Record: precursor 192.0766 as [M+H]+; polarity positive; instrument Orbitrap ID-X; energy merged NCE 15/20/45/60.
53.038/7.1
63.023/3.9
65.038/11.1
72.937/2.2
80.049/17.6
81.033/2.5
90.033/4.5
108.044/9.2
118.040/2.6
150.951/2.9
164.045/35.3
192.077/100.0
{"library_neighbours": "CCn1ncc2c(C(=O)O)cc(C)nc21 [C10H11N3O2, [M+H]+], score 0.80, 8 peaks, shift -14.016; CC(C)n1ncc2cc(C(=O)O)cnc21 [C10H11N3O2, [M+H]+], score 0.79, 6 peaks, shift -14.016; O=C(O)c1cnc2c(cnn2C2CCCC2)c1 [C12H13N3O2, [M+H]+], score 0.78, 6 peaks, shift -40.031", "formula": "C9H9N3O2", "groups": "carboxylic acid; benzene ring", "smiles": "CCn1nnc2cc(C(=O)O)ccc21"}
